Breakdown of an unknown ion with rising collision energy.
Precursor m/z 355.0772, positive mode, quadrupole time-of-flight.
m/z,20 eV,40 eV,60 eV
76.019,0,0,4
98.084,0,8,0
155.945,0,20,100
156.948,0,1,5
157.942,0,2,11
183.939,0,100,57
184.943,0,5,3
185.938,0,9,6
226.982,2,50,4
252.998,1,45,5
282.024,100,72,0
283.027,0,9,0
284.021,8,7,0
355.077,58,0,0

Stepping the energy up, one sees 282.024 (C11H13BrN3O+) lose its lead to 155.945 (C5H3BrN+).
Name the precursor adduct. [M+H]+
State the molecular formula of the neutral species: C14H19BrN4O2
Structure, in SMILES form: CN(C)C(=O)CN1CCN(C(=O)c2cncc(Br)c2)CC1
What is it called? 2-[4-(5-bromopyridine-3-carbonyl)piperazin-1-yl]-N,N-dimethylacetamide
